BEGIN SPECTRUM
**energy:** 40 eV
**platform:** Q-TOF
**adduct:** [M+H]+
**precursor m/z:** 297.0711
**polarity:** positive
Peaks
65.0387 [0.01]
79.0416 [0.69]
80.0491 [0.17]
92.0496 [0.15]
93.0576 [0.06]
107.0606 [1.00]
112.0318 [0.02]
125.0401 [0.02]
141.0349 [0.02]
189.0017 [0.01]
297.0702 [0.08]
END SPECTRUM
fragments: 107.0606 C6H7N2+; 93.0576 C6H7N+; 92.0496 C6H6N+; 80.0491 C5H6N+; 79.0416 C5H5N+
formula: C13H13FN2O3S
groups: methoxy, sulfonamide, benzene ring, pyridine, aryl fluoride
smiles: COc1cc(S(=O)(=O)NCc2cccnc2)ccc1F
